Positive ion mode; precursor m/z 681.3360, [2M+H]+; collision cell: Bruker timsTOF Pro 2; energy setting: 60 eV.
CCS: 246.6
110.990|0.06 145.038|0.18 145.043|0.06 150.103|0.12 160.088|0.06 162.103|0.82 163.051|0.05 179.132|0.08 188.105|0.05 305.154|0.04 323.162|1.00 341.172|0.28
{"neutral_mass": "340.1648", "formula": "C17H20N6O2", "fragments": "341.172 C17H21N6O2+, 323.162 C17H19N6O+, 162.103 C9H12N3+", "smiles": "Cn1cnnc1C1CC(O)C(CNC(=O)c2cn3ccccc3n2)C1"}
